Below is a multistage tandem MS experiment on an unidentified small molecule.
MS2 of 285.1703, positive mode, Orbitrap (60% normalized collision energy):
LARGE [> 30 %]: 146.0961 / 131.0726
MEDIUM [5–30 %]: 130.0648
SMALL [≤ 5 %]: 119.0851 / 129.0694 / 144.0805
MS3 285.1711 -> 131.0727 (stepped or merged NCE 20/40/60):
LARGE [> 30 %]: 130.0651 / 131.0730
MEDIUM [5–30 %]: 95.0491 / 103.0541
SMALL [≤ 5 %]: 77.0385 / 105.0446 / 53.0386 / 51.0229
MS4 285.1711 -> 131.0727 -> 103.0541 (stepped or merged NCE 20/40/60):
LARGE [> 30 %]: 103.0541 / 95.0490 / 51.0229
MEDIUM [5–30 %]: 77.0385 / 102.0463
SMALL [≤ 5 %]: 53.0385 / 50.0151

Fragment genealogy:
C16H21N4O+ -(C7H12N3O)-> C9H9N+ -(CH2N)-> C8H7+
Question: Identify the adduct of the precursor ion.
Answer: [M+H]+
Question: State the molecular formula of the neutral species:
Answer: C16H20N4O
Question: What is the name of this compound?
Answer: 6-methyl-1-({5H,6H,8H,9H-[1,2,4]triazolo[4,3-d][1,4]oxazepin-3-yl}methyl)-2,3-dihydro-1H-indole
Question: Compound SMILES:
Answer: Cc1ccc2c(c1)N(Cc1nnc3n1CCOCC3)CC2
